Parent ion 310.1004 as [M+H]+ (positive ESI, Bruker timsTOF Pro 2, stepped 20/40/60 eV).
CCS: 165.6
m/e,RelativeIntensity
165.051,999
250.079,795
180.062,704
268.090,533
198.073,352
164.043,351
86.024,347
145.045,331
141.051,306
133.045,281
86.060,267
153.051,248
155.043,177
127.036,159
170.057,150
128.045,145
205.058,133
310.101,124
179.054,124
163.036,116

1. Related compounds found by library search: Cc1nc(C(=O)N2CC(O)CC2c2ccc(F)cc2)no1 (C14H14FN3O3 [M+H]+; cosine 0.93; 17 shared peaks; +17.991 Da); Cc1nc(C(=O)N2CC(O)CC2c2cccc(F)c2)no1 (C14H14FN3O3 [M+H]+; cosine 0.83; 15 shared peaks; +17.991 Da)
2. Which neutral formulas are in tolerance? C17H15N3OS (-1.5 ppm), C14H13F2N3O3 (+2.0 ppm), C11H20ClF4NS (-3.2 ppm), C18H16NO2P (+4.1 ppm); 50 CHNOPSFCl formulas within 10 ppm
3. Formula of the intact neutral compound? C14H13F2N3O3
4. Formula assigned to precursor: C14H14F2N3O3+
5. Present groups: amide; alcohol; benzene ring; pyrrolidine; aryl fluoride
6. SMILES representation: Cc1nc(C(=O)N2CC(O)CC2c2ccc(F)c(F)c2)no1
7. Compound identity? 5-(3,4-difluorophenyl)-1-(5-methyl-1,2,4-oxadiazole-3-carbonyl)pyrrolidin-3-ol
